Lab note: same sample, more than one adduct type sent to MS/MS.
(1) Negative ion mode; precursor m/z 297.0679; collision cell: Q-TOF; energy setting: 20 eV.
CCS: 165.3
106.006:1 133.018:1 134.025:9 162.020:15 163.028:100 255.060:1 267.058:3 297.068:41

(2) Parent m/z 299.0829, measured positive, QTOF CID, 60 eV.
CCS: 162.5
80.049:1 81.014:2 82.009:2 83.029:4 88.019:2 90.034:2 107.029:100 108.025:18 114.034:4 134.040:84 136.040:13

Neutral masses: 298.0752 from 297.0679 as [M-H]-; 298.0756 from 299.0829 as [M+H]+.
{"formula": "C16H11FN2O3", "fragments": "from the [M-H]- precursor, 163.028 C8H5NO3-; 162.020 C8H4NO3-", "name": "2-fluoro-5-{[(3-oxo-3,4-dihydro-2H-1,4-benzoxazin-5-yl)oxy]methyl}benzonitrile", "smiles": "N#Cc1cc(COc2cccc3c2NC(=O)CO3)ccc1F"}
